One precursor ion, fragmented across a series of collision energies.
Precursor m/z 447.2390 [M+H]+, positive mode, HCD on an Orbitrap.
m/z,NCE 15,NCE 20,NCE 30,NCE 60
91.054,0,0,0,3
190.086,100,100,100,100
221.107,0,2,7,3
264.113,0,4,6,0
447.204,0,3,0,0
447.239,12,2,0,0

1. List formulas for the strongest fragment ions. 190.086 C11H12NO2+
2. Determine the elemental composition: C26H30N4O3
3. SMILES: Cc1nc2ccccc2c(=O)n1CC1CCN(C(=O)c2ccc(N3CCOCC3)cc2)CC1
